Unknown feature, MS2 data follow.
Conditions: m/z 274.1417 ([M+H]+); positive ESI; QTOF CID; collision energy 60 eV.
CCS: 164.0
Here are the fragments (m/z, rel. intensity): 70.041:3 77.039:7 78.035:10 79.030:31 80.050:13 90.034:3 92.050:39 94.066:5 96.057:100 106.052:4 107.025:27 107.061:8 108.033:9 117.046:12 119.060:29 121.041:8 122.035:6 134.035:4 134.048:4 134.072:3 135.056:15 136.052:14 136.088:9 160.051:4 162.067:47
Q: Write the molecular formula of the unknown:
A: C12H15N7O
Q: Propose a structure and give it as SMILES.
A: c1(C2CC2)ccc(NC(=O)NC(C)c2nc[nH]n2)nn1
